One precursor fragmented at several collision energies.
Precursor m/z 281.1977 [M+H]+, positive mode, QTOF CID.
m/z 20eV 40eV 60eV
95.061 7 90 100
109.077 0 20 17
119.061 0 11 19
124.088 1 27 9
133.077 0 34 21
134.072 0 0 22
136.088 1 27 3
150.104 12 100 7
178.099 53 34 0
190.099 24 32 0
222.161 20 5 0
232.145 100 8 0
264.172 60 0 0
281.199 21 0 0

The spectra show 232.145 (C13H18N3O+) as the strongest signal at low energy, with 95.061 (C5H7N2+) taking its place at high energy.
Question: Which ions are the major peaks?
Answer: 264.172 C14H22N3O2+, 232.145 C13H18N3O+, 222.161 C12H20N3O+, 190.099 C10H12N3O+, 178.099 C9H12N3O+, 150.104 C8H12N3+, 136.088 C7H10N3+, 134.072 C7H8N3+
Question: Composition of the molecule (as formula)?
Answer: C14H24N4O2
Question: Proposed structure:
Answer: CCC(COC)NC1CCC(=O)NC1c1ccnn1C
